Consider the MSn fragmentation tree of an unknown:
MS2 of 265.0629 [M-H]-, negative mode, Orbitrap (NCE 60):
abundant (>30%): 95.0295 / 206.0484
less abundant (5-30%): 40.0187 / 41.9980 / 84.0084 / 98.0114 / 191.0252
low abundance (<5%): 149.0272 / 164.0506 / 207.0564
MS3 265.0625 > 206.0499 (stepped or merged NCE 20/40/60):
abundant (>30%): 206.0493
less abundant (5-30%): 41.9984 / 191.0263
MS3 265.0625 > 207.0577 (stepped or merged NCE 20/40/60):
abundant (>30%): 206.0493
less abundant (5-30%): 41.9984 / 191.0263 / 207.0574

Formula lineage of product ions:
C12H10FN2O4- -(C2H3O2)-> C10H7FN2O2-
C12H10FN2O4- -(C2H2O2)-> C10H8FN2O2-
Question: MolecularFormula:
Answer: C12H11FN2O4
Question: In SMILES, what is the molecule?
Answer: CC1(c2ccc(F)cc2)NC(=O)N(CC(=O)O)C1=O
